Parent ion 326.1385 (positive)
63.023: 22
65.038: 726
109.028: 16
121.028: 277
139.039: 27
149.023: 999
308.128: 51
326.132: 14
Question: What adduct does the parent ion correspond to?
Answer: [M+H]+
Question: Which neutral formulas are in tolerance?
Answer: C11H20F5NO4 (-0.1 ppm), C19H19NO4 (-0.6 ppm), C12H25ClN3O3P (-3.0 ppm), C14H19F4NO3 (+3.4 ppm), C12H16FN7O3 (+4.2 ppm); 25 CHNOPSFCl formulas within 5 ppm
Question: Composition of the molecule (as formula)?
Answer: C19H19NO4
Question: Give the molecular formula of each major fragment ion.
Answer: 308.128 C19H18NO3+, 149.023 C8H5O3+, 121.028 C7H5O2+, 65.038 C5H5+
Question: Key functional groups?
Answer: amide; alcohol; benzene ring
Question: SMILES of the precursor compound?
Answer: O=C(NCC(O)(c1ccccc1)C1CC1)c1ccc2c(c1)OCO2
Question: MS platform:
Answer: Orbitrap ID-X, MSn scans merged into one pseudo-MS2
Question: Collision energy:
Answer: stepped or merged NCE 20/30/40/60
